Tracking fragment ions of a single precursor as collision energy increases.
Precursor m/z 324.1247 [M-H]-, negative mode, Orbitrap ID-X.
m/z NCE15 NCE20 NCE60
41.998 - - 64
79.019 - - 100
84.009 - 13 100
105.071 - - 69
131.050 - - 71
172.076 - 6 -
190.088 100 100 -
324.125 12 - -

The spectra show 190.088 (C11H12NO2-) as the strongest signal at low energy, with 84.009 (C3H2NO2-) taking its place at high energy.
Formula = C19H19NO4
Smiles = Cc1cccc(CC(=O)NCC(O)c2ccc(-c3ccco3)o2)c1
